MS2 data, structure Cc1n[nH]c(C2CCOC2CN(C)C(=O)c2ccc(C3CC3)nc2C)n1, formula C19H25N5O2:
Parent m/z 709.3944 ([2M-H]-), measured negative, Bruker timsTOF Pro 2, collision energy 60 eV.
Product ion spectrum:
354.193(100) C19H24N5O2-|189.103(45) C11H13N2O-|134.072(32) C7H8N3-|324.186(8)|136.087(6) C7H10N3-|132.083(5) C9H10N-|164.084(4) C8H10N3O-
